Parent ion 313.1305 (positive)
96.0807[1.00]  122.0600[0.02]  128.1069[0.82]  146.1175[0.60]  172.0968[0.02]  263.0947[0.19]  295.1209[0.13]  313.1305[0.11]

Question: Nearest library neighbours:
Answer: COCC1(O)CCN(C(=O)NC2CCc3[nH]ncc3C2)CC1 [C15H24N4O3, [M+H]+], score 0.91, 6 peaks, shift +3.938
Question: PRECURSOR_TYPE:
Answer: [M+H]+
Question: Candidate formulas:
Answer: C9H16N10OS (+1.0 ppm), C15H21ClN2O3 (-2.7 ppm), C8H21ClN8OS (-4.9 ppm); 20 CHNOPSFCl formulas within 5 ppm
Question: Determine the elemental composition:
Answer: C15H21ClN2O3
Question: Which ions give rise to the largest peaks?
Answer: 295.1209 C15H20ClN2O2+; 263.0947 C14H16ClN2O+; 146.1175 C7H16NO2+; 128.1069 C7H14NO+; 96.0807 C6H10N+
Question: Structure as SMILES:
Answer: COCC1(O)CCN(C(=O)Nc2ccc(Cl)cc2C)CC1
Question: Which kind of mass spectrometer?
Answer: Orbitrap ID-X
Question: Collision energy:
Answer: 20% (normalized)
